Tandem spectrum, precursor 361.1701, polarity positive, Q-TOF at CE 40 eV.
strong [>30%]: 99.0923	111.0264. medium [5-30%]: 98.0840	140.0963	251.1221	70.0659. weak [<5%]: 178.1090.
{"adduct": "[M+H]+", "formula": "C18H24N4O2S", "smiles": "Cc1ccc(CCC(=O)N2CCN(C)C(c3nc(C4CC4)no3)C2)s1"}
